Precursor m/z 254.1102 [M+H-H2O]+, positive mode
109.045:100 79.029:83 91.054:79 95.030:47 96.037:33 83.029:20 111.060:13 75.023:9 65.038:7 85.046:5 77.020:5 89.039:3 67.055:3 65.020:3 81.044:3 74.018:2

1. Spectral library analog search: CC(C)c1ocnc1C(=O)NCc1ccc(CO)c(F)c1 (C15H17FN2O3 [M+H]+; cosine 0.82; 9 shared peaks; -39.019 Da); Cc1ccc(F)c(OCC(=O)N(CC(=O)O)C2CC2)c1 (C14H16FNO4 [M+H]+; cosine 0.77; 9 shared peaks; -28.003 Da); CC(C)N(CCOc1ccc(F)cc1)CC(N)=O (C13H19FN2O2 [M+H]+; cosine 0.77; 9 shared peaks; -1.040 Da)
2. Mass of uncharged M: 271.1132
3. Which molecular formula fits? C12H15F2N3O2
4. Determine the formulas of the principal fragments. 109.045 C7H6F+, 95.030 C6H4F+, 79.029 C4H3N2+
5. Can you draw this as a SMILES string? O=C(NCC1(O)CCC(F)(F)CC1)c1cnccn1
6. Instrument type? Bruker timsTOF Pro 2
7. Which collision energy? 60 eV
8. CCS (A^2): 153.1
